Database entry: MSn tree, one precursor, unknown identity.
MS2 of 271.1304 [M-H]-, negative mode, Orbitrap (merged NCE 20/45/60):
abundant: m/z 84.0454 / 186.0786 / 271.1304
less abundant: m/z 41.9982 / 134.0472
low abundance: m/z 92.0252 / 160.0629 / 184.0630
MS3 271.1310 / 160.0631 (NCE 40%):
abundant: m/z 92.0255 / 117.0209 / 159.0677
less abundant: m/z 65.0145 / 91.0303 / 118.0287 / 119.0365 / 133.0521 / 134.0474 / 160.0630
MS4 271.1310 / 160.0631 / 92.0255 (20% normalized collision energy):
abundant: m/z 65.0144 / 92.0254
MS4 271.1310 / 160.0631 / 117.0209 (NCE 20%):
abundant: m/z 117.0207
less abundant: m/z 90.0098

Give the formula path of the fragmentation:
C13H15N6O-, minus C6H9NO gives C7H6N5-, minus C2H5N gives C5HN4-
What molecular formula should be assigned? C13H16N6O. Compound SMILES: O=C1CCCN1C1CCN(c2ncnc3nc[nH]c23)C1.
